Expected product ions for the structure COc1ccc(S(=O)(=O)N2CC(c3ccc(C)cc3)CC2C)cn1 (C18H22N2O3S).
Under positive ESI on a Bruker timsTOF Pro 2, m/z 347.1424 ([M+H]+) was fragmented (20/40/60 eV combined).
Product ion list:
(95.038 | 11) C5H5NO+|(109.053 | 16) C6H7NO+|(126.056 | 12)|(142.079 | 9) C11H10+|(157.102 | 5) C12H13+|(174.023 | 9) C6H8NO3S+|(174.129 | 100) C12H16N+|(347.144 | 77) C18H23N2O3S+
Collision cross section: 186.4
